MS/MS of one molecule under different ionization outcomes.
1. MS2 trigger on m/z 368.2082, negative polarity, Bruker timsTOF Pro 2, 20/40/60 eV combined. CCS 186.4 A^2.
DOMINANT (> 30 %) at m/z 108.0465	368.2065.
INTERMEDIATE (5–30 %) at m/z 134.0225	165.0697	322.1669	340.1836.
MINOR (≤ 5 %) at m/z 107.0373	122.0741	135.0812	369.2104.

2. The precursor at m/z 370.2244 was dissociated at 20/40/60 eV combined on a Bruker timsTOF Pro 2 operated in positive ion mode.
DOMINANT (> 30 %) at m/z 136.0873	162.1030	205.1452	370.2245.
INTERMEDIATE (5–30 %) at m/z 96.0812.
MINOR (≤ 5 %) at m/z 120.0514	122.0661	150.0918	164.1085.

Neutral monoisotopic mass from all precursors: 369.2155 from 368.2082 as [M-H]-, 369.2171 from 370.2244 as [M+H]+.
{"formula": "C20H27N5O2", "fragments": "from the [M-H]- precursor, 322.1669 C18H20N5O-; 122.0741 C6H8N3-; 108.0465 C6H6NO-", "smiles": "CCOc1ccccc1NC(=O)CN1CCCC(c2nncn2C2CC2)C1"}
